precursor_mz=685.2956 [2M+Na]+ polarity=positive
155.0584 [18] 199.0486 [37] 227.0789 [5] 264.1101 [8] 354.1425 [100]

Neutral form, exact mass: 331.1532. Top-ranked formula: C17H21N3O4. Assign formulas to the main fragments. 354.1425 C17H21N3NaO4+; 199.0486 C9H8N2NaO2+; 155.0584 C8H8N2Na+. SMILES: C1CN(C(=O)OCC)CCC1OC(=O)c1cn2ccc(C)cc2n1. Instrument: Bruker timsTOF Pro 2. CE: stepped 20/40/60 eV. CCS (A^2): 260.1.
